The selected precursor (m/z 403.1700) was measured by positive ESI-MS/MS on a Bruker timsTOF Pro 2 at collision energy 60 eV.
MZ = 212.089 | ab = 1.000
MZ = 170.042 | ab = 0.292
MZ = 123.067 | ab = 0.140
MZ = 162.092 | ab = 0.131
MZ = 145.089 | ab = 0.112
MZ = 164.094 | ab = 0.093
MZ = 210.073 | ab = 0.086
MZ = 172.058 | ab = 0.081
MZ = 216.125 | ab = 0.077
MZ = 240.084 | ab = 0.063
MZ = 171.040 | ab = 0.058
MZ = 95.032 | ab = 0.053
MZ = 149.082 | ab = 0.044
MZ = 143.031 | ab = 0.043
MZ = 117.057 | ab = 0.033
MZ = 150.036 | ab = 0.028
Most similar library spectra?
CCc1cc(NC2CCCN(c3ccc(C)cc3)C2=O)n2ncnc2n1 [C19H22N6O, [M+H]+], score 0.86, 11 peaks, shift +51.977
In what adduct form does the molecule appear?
[M+H]+
From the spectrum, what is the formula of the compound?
C19H20F2N6O2
Product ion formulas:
240.084 C12H12F2NO2+; 212.089 C11H12F2NO+; 210.073 C11H10F2NO+; 172.058 C8H8F2NO+; 170.042 C8H6F2NO+
Which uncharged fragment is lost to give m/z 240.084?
C7H9N5
Does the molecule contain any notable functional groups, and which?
lactam; benzene ring; pyrimidine
In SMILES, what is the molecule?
CCc1cc(NC2CCCN(c3ccc(OC(F)F)cc3)C2=O)n2ncnc2n1
